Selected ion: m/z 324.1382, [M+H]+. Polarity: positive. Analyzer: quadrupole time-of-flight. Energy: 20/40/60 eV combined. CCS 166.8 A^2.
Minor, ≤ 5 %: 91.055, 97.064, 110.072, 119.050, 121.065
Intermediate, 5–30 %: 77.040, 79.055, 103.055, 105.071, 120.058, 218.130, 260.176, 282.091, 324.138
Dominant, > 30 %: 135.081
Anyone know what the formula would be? C15H21N3O3S. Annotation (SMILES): CCCn1c(C)nnc1S(=O)(=O)CCc1ccc(OC)cc1.
